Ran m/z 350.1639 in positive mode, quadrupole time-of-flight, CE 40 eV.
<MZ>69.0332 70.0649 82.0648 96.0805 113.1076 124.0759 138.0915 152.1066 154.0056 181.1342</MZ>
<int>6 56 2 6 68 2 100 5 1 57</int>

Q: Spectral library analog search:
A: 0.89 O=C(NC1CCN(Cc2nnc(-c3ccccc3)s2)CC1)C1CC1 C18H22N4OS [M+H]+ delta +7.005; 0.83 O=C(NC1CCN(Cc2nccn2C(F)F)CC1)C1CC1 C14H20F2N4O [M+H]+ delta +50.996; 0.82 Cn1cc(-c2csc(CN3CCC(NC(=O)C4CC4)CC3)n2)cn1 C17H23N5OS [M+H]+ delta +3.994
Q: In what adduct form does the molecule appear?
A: [M+H]+
Q: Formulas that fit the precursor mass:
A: C14H25FN3O4P (-0.1 ppm), C18H24ClN3O2 (+2.6 ppm), C13H22ClF2N7 (-7.7 ppm); 52 CHNOPSFCl formulas within 10 ppm
Q: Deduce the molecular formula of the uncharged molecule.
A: C18H24ClN3O2
Q: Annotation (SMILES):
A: C1CN(CCC(=O)Nc2ccc(Cl)cc2)CCC1NC(=O)C1CC1
Q: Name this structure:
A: N-(1-{2-[(4-chlorophenyl)carbamoyl]ethyl}piperidin-4-yl)cyclopropanecarboxamide
